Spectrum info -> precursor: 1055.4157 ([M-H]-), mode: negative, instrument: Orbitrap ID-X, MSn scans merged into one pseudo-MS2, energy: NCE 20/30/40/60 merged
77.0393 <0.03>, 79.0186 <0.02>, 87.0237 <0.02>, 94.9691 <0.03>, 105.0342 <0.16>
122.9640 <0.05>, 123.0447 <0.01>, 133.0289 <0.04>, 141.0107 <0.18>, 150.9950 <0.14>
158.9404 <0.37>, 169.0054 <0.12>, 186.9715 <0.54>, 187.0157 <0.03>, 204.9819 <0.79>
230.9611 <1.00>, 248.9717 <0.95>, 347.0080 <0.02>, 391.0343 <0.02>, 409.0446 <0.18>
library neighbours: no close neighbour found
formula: C52H74Cl2O18
fragments: 409.0446 C16H19Cl2O8-, 248.9717 C9H7Cl2O4-, 230.9611 C9H5Cl2O3-, 204.9819 C8H7Cl2O2-, 186.9715 C8H5Cl2O-
np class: Polyketides > Macrolides > Ansa macrolides
smiles: O1C(=O)C(COC2OC(C)C(OC(=O)c3c(O)c(Cl)c(O)c(Cl)c3CC)C(O)C2OC)=CC=CCC(O)C(C)=CC(CC)C(OC2OC(C)(C)C(OC(=O)C(C)C)C(O)C2O)C(C)=CC(C)=CCC1C(C)O
name: Fidaxomicin
main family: Micromonosporaceae
